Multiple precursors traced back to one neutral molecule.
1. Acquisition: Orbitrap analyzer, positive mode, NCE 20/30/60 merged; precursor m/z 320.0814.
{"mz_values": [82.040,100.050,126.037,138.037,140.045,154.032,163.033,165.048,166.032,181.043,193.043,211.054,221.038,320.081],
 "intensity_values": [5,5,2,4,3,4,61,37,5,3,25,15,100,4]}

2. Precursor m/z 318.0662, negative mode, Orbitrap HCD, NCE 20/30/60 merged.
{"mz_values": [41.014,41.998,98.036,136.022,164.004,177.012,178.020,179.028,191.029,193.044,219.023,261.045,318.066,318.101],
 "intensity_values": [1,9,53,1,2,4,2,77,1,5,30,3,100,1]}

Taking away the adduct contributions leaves 319.0741 from 320.0814 as [M+H]+; 319.0735 from 318.0662 as [M-H]-.
Question: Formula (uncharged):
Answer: C13H13N5O3S
Question: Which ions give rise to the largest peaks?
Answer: from the [M+H]+ precursor, 221.038 C10H9N2O2S+, 193.043 C9H9N2OS+, 165.048 C8H9N2S+, 163.033 C8H7N2S+, 100.050 C3H6N3O+
Question: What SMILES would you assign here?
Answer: o1nc(C)nc1NC(=O)Cn1cnc2sc(C)c(C)c2c1=O
